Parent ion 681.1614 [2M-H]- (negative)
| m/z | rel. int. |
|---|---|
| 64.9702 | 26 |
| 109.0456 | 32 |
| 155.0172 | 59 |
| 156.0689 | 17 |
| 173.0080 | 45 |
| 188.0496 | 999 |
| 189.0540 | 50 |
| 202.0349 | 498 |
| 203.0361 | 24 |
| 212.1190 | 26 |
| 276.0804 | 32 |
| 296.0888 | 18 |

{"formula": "C14H16FN3O4S", "precursor_ion": "C28H31F2N6O8S2-", "fragments": "202.0349 C8H9FNO2S-, 188.0496 C6H10N3O2S-, 173.0080 C7H6FO2S-, 155.0172 C7H7O2S-, 109.0456 C7H6F-", "rdbe": "8", "smiles": "O=S(=O)(c1cc(C)cc(C(=O)O)c1F)N(C)CCn1cccn1", "instrument": "Bruker timsTOF Pro 2", "collision_energy": "60 eV", "ccs": "241.2"}
